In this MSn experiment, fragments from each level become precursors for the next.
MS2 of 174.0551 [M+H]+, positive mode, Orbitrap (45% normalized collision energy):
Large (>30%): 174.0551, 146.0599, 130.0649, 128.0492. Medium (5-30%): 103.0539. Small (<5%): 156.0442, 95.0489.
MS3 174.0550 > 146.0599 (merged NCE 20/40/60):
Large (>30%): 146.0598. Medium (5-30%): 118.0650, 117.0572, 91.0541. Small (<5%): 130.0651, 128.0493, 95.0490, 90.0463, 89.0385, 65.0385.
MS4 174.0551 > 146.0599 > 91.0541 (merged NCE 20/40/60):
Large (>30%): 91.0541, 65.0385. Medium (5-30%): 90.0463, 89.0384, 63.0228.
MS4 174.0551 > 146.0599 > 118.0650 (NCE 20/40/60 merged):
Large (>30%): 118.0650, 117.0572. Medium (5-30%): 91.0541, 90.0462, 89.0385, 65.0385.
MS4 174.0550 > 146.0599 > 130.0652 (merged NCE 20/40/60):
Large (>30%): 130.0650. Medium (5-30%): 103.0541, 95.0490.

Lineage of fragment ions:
C10H8NO2+ -(CO)-> C9H8NO+ -(C2HNO)-> C7H7+
C10H8NO2+ -(CO)-> C9H8NO+ -(CO)-> C8H8N+
C10H8NO2+ -(CO)-> C9H8NO+ -(O)-> C9H8N+
formula	C10H7NO2
smiles	O=C(O)c1cncc2ccccc12
name	Isoquinoline-4-carboxylic acid
